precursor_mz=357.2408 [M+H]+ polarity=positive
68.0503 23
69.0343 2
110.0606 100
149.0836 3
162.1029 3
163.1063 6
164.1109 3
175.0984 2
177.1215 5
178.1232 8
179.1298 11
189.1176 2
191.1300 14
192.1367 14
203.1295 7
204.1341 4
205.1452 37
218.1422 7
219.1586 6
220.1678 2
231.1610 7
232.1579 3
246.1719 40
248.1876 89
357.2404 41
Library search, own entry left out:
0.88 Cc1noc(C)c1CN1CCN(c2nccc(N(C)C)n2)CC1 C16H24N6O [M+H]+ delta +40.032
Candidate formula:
C19H28N6O
Give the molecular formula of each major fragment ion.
248.1876 C13H22N5+; 246.1719 C13H20N5+; 205.1452 C11H17N4+; 110.0606 C6H8NO+; 68.0503 C4H6N+
Unsaturation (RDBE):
9
Structure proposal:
Cc1noc(C)c1CN1CCN(c2ccnc(N3CCCCC3)n2)CC1
MS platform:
Bruker timsTOF Pro 2
Collision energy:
40 eV
Collision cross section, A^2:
197.6
